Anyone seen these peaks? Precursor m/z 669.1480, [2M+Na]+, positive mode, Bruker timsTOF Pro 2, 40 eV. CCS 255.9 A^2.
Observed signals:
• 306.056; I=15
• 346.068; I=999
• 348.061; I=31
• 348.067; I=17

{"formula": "C16H15F2NO2S", "precursor_ion": "C32H30F4N2NaO4S2+"}
